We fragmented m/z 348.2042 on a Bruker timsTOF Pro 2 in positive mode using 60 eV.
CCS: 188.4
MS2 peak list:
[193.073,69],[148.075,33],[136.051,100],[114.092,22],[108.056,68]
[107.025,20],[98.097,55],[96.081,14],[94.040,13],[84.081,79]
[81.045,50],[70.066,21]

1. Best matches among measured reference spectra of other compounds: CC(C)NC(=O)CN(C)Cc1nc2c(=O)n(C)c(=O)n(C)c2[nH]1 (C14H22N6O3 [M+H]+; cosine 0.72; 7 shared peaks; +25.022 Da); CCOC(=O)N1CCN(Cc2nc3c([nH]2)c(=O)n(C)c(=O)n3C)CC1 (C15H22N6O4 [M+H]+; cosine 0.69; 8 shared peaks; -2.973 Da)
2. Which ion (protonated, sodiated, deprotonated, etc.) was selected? [M+H]+
3. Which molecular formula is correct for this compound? C17H25N5O3
4. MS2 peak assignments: 193.073 C8H9N4O2+; 114.092 C6H12NO+; 98.097 C6H12N+; 96.081 C6H10N+; 84.081 C5H10N+; 70.066 C4H8N+
5. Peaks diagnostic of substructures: 84.081 = tetrahydropyridinium (piperidine type)
6. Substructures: tertiary amine, piperidine, imidazole, pyrimidine
7. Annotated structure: n1c(CN2CCCC(OCC3CC3)C2)[nH]c2c1c(=O)n(C)c(=O)n2C
